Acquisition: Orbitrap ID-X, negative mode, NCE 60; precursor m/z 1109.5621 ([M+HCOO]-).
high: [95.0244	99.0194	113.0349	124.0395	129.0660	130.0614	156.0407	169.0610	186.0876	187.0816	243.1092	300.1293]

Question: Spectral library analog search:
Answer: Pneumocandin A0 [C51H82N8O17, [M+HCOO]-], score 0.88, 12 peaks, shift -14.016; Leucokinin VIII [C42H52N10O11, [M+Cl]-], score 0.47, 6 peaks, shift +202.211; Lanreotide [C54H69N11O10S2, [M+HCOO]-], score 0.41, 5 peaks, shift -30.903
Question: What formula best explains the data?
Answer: C50H80N8O17
Question: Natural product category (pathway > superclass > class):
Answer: Amino acids and Peptides; Oligopeptides
Question: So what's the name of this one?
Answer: Pneumocandin B0
Question: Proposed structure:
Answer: N1C(=O)C(C(O)C(O)c2ccc(O)cc2)NC(=O)C2CC(O)CN2C(=O)C(C(C)O)NC(=O)C(NC(=O)CCCCCCCCC(C)CC(C)CC)CC(O)C(O)NC(=O)C2C(O)CCN2C(=O)C1C(O)CC(N)=O
Question: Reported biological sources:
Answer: Glarea lozoyensis
